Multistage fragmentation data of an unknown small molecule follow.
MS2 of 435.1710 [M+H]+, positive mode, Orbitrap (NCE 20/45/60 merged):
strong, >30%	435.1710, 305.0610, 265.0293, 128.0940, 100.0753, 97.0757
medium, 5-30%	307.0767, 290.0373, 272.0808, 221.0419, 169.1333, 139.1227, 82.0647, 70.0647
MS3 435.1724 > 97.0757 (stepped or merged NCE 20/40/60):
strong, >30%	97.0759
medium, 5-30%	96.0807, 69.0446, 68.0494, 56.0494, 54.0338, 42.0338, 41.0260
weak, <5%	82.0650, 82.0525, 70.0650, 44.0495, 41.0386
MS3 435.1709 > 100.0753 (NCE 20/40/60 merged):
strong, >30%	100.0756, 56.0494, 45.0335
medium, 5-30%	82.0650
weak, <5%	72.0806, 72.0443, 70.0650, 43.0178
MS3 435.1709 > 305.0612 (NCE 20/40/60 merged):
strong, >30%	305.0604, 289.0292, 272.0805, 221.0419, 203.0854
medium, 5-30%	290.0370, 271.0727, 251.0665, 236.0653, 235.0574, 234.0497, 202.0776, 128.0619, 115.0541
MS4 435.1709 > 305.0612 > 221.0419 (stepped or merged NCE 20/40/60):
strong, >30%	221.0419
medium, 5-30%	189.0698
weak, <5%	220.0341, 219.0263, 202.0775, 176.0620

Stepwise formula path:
C23H26F3N2OS+ -(C18H17F3OS)-> C5H9N2+
C23H26F3N2OS+ -(C18H16F3NS)-> C5H10NO+
C23H26F3N2OS+ -(C6H14N2O)-> C17H12F3S+ -(C2H3F3)-> C15H9S+
Candidate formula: C23H25F3N2OS. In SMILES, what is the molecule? OCCN1CCN(CCC=C2c3ccccc3Sc3ccc(C(F)(F)F)cc32)CC1. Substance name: Flupenthixol.
